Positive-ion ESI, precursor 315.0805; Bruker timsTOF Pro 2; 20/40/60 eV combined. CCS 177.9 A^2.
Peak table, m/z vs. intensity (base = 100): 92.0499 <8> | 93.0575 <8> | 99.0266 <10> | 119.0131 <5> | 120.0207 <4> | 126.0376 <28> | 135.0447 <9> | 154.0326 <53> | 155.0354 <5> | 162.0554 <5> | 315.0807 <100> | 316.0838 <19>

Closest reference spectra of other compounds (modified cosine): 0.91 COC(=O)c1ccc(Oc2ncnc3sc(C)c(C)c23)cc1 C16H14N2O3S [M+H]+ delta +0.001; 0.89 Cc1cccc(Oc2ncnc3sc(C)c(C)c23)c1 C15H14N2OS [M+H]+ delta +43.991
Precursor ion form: [M+H]+
Assigned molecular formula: C16H14N2O3S
Index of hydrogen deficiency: 11
Identify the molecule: methyl 3-({5,6-dimethylthieno[2,3-d]pyrimidin-4-yl}oxy)benzoate
Structure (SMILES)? c1c(Oc2ncnc3sc(C)c(C)c23)cccc1C(=O)OC
